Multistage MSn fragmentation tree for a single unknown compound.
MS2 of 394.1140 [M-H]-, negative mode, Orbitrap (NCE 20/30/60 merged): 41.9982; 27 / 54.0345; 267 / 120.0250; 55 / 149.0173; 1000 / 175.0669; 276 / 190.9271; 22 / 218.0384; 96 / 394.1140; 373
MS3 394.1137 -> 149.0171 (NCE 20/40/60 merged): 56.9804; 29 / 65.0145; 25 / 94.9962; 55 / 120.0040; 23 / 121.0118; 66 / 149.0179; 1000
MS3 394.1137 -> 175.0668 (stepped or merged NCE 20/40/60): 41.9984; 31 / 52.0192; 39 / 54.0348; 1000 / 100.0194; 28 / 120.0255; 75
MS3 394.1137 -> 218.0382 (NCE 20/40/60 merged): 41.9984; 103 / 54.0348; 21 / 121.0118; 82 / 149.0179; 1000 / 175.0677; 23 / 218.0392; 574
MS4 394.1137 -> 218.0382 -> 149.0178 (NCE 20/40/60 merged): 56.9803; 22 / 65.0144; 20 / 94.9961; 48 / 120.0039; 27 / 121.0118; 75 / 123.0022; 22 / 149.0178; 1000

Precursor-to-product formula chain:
C20H17FN5OS- -(C13H12FN3O)-> C7H5N2S-
C20H17FN5OS- -(C10H9N3OS)-> C10H8FN2-
C20H17FN5OS- -(C10H9FN2)-> C10H8N3OS- -(C3H3NO)-> C7H5N2S-
{"formula": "C20H18FN5OS", "smiles": "Cn1nc(-c2ccc(F)cc2)cc1C(=O)NCCn1ccc(-c2ccsc2)n1"}
